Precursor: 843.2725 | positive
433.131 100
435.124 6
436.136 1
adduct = [2M+Na]+
formula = C21H22N4O3S
precursor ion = C42H44N8NaO6S2+
instrument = Bruker timsTOF Pro 2
collision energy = 20 eV
ccs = 266.3
